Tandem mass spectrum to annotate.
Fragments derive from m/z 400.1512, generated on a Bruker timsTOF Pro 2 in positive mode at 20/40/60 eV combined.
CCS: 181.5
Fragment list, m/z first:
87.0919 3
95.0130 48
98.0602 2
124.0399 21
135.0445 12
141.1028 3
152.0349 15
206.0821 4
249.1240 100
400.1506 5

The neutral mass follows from [M+H]+ as 400.1512 - 1.0073 = 399.1439 Da.
Mass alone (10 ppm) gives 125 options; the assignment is C20H21N3O6, error +2.2 ppm, RDBE 12.
Breaking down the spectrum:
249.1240 C13H17N2O3+, loss of C7H5NO3
206.0821 C11H12NO3+, loss of C9H10N2O3
152.0349 C7H6NO3+, loss of C13H16N2O3
141.1028 C7H13N2O+, loss of C13H9NO5
135.0445 C8H7O2+, loss of C12H15N3O4
124.0399 C6H6NO2+, loss of C14H16N2O4
95.0130 C5H3O2+, loss of C15H19N3O4
Substructure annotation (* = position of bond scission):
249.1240 *N1CCN(C(=O)C2COc3ccccc3O2)CC1
152.0349 *C(=O)CNC(=O)c1ccco1
135.0445 *C1COc2ccccc2O1
124.0399 *CNC(=O)c1ccco1
Hence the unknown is O=C(NCC(=O)N1CCN(C(=O)C2COc3ccccc3O2)CC1)c1ccco1, corresponding to C20H21N3O6.
Heads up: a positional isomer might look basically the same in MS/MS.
